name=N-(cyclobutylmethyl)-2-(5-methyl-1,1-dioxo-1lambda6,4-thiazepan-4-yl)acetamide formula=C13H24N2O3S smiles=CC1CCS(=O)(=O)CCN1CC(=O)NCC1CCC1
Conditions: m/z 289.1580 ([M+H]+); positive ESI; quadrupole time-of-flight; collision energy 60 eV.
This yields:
S (above 30% of base peak): 104.0169 [C3H6NOS+], 122.0273 [C3H8NO2S+], 176.0751 [C7H14NO2S+]
M (5-30%): 77.0057 [C2H5OS+], 82.0662 [C5H8N+], 96.0805 [C6H10N+], 120.0106 [C3H6NO2S+], 148.0422 [C5H10NO2S+]
